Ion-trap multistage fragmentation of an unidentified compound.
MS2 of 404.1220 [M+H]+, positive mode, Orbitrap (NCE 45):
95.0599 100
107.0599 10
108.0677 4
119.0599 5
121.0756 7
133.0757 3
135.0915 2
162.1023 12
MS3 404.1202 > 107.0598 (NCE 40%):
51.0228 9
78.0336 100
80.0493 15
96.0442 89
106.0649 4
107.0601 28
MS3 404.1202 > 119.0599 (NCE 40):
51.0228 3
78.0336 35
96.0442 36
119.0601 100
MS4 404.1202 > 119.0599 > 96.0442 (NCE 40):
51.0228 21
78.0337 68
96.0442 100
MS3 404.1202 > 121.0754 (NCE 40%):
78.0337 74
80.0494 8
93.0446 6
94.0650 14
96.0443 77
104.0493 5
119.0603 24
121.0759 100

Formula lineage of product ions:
C18H22N5O2S2+ -(C12H15N3O2S2)-> C6H7N2+
C18H22N5O2S2+ -(C11H15N3O2S2)-> C7H7N2+
C18H22N5O2S2+ -(C11H13N3O2S2)-> C7H9N2+
Formula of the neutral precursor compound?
C18H21N5O2S2
Identify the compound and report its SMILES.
CCn1nccc1-c1csc(S(=O)(=O)N2CCN(c3ccccn3)CC2)c1
Name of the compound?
1-{[4-(1-ETHYL-1H-PYRAZOL-5-YL)THIOPHEN-2-YL]SULFONYL}-4-(PYRIDIN-2-YL)PIPERAZINE
